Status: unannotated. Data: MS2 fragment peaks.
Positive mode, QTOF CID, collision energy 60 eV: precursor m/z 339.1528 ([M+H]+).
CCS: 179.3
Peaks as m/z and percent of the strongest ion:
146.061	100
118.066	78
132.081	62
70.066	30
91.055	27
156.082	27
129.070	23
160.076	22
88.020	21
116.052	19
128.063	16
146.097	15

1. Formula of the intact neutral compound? C17H20F2N2O3
2. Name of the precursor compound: 5-{4-[(3S)-3-(difluoromethoxy)pyrrolidin-1-yl]-4-oxobutyl}-2,3-dihydro-1H-indol-2-one
3. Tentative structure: O=C1Cc2cc(CCCC(=O)N3CCC(OC(F)F)C3)ccc2N1
